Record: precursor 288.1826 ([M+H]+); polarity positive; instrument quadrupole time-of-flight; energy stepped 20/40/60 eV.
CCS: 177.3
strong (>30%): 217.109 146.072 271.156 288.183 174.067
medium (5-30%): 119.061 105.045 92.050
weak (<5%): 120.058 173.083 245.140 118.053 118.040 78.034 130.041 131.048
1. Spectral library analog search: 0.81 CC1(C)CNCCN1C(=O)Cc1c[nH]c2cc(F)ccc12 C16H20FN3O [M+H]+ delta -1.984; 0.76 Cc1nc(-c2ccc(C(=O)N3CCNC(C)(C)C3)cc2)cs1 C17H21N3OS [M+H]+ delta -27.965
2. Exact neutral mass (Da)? 287.1746
3. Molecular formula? C15H21N5O
4. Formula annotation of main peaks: 271.156 C15H19N4O+, 217.109 C11H13N4O+, 174.067 C9H8N3O+, 146.072 C8H8N3+, 105.045 C6H5N2+
5. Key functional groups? amide, secondary amine, pyridine, piperazine, pyrazole
6. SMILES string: Cc1cc(C(=O)N2CCNC(C)(C)C2)c2cnn(C)c2n1
